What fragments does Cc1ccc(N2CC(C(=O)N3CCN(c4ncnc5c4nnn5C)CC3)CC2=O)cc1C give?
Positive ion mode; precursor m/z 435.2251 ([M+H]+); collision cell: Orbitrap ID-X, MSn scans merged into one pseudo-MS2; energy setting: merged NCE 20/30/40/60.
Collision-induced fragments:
44.0495 3 C2H6N+
77.0385 22 C6H5+
79.0541 19
91.0541 12 C7H7+
95.0490 12 C6H7O+
103.0541 8 C8H7+
105.0446 5 C6H5N2+
105.0697 22 C8H9+
106.0775 8 C8H10+
107.0854 3 C8H11+
119.0727 4 C8H9N+
126.0548 3 C6H8NO2+
134.0961 100 C9H12N+
160.0742 9
175.0977 3
203.1038 11 C9H11N6+
273.0809 10
302.1361 36 C13H16N7O2+
435.2260 20 C22H27N8O2+
